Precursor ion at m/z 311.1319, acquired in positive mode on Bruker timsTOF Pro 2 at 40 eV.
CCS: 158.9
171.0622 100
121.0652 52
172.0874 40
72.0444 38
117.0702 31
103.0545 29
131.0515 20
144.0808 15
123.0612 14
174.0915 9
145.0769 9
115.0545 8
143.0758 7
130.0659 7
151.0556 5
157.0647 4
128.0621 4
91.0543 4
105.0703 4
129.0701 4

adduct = [M+H]+
candidate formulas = C16H20ClFN2O (-0.6 ppm), C14H16F2N4O2 (+1.6 ppm), C9H16F6N4O (+5.8 ppm), C15H25Cl2FO (-6.5 ppm), C11H20F2N4O2S (-9.3 ppm); 37 CHNOPSFCl formulas within 10 ppm
formula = C14H16F2N4O2
rdbe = 8
smiles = CC(NC(=O)CCn1cncn1)c1cccc(OC(F)F)c1
name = N-{1-[3-(difluoromethoxy)phenyl]ethyl}-3-(1H-1,2,4-triazol-1-yl)propanamide
